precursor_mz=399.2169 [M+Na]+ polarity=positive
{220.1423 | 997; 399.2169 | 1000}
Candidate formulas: C20H29FN4O2 (+0.6 ppm), C15H30ClFN8 (+2.9 ppm), C23H28N4O (+3.6 ppm), C18H34FN2O3P (-3.8 ppm); 22 CHNOPSFCl formulas within 5 ppm. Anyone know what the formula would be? C20H29FN4O2. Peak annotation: 220.1423 C10H19N3NaO+. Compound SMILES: Fc1ccccc1CC(C)NC(=O)N1CCC(N2CCN(CC)C2=O)CC1. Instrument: Orbitrap ID-X, MSn scans merged into one pseudo-MS2. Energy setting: NCE 20/40/45/60 merged.
